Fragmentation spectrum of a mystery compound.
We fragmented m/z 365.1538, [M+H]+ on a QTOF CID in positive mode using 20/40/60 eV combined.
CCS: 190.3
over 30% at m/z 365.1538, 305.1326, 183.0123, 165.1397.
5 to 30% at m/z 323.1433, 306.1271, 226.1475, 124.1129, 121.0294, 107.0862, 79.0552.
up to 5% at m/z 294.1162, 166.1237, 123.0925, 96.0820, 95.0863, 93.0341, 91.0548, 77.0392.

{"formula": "C18H24N2O4S", "smiles": "c1(C(=O)N2CCCC2C2CCCN2C(C)=O)ccc(S(C)(=O)=O)cc1", "name": "1-[1'-(4-methanesulfonylbenzoyl)-[2,2'-bipyrrolidin]-1-yl]ethan-1-one"}
